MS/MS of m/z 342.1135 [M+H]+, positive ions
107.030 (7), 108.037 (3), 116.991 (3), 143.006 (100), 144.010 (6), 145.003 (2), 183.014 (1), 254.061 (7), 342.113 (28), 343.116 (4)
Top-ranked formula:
C14H17ClFN5O2
What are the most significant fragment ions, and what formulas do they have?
254.061 C10H10ClFN5+; 143.006 C7H5ClF+; 108.037 C7H5F+; 107.030 C7H4F+
Which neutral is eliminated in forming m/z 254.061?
C4H8O2
Structural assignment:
CN(CC1COCCO1)c1nnnn1Cc1ccc(F)c(Cl)c1
MS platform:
Bruker timsTOF Pro 2
Collision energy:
stepped 20/40/60 eV
CCS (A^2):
177.1
